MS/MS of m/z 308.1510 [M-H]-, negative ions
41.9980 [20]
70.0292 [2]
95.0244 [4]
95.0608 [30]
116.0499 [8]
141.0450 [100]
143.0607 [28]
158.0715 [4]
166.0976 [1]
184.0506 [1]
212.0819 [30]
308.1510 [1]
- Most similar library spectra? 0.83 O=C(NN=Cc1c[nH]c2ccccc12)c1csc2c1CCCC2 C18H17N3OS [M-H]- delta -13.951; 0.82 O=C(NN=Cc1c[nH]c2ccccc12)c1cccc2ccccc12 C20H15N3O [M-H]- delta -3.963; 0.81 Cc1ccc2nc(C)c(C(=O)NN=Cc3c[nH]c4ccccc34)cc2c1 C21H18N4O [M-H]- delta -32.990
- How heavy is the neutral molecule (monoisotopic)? 309.1590
- What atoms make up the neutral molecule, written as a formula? C17H19N5O
- Peak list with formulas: 212.0819 C12H10N3O-, 141.0450 C9H5N2-, 95.0608 C5H7N2-
- Output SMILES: Cc1cc(C)n(CCC(=O)NN=Cc2c[nH]c3ccccc23)n1
- Instrument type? Orbitrap ID-X
- Collision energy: NCE 45%
